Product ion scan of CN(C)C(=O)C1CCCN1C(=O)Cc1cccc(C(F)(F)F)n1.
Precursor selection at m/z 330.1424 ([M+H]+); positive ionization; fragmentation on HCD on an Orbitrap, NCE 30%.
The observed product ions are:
big peaks, over 30%: 70.065
mid-size peaks, 5 to 30%: 143.118	188.032	257.090
small peaks, up to 5%: 178.048
